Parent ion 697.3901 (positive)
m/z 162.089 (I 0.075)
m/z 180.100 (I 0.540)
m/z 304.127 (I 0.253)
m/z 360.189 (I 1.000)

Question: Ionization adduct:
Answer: [2M+Na]+
Question: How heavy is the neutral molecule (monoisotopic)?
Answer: 337.2002
Question: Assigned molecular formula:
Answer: C17H27N3O4
Question: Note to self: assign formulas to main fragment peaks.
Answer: 360.189 C17H27N3NaO4+, 304.127 C13H19N3NaO4+, 180.100 C8H15NNaO2+
Question: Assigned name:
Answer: tert-butyl 3-{1-[(5-methyl-1,2-oxazol-3-yl)carbamoyl]piperidin-2-yl}propanoate
Question: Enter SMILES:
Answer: Cc1cc(NC(=O)N2CCCCC2CCC(=O)OC(C)(C)C)no1
Question: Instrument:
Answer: Bruker timsTOF Pro 2
Question: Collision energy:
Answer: 20/40/60 eV combined
Question: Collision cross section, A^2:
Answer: 283.7
